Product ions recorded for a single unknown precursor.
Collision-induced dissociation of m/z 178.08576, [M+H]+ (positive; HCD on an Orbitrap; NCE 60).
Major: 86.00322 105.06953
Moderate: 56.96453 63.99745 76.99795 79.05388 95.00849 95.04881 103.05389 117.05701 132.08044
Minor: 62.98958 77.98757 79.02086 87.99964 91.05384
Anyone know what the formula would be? C10H11NO2
Identify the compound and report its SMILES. N1(CC(=O)O)Cc2ccccc2C1
